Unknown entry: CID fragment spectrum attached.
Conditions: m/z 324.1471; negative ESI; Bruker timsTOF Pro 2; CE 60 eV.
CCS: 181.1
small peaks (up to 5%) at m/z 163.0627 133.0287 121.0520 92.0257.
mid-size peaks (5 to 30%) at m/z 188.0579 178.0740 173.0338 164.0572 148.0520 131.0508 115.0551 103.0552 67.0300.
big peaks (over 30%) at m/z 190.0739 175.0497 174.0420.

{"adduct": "[M-H]-", "formula": "C17H19N5O2", "smiles": "Cn1ncc2c(=O)[nH]c(N3CCOCC3Cc3ccccc3)nc21", "name": "6-[(3S)-3-benzylmorpholin-4-yl]-1-methyl-1H,4H,5H-pyrazolo[3,4-d]pyrimidin-4-one"}
